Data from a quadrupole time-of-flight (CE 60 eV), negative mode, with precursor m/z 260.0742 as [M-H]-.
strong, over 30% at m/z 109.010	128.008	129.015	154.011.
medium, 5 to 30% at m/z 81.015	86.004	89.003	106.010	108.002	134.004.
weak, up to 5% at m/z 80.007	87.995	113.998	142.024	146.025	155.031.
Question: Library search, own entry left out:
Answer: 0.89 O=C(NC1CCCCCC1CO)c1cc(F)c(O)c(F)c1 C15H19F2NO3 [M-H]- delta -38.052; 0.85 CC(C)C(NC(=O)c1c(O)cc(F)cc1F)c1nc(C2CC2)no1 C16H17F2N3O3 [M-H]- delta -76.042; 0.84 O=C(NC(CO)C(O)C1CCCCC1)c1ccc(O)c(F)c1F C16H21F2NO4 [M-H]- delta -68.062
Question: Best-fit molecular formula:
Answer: C11H13F2NO4
Question: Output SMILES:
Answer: COCC(CO)NC(=O)c1ccc(O)c(F)c1F
